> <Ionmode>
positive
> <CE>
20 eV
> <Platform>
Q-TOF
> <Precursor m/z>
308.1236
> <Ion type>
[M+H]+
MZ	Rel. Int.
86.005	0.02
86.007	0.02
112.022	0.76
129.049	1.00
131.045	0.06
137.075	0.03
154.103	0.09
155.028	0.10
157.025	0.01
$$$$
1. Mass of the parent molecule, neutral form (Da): 307.1155
2. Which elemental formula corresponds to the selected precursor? C15H19FN3OS+
3. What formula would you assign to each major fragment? 155.028 C6H7N2OS+; 154.103 C9H13FN+; 137.075 C9H10F+
4. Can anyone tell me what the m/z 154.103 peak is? C9H13FN+
5. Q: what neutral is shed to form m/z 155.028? C9H12FN
6. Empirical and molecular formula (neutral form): C15H18FN3OS
7. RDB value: 8
8. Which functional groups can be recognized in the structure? urea; benzene ring; thiazole; aryl fluoride
9. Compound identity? 1-[1-(2-fluorophenyl)propan-2-yl]-3-[1-(1,3-thiazol-2-yl)ethyl]urea
10. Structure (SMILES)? CC(Cc1ccccc1F)NC(=O)NC(C)c1nccs1
